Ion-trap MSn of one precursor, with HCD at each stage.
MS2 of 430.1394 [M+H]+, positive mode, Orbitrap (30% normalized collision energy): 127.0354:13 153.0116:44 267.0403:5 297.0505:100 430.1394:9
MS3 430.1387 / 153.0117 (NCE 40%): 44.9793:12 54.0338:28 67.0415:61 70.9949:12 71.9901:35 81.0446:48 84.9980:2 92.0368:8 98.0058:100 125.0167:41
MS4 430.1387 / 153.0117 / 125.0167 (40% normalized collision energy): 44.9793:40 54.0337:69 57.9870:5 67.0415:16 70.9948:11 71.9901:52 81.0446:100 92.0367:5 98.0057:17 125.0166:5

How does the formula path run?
C22H22F2N3O2S+, minus C16H17F2NO gives C6H5N2OS+, minus CO gives C5H5N2S+
FORMULA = C22H21F2N3O2S
SMILES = O=C(CSc1ncc(CO)n1Cc1c(F)cccc1F)N1CCCc2ccccc21
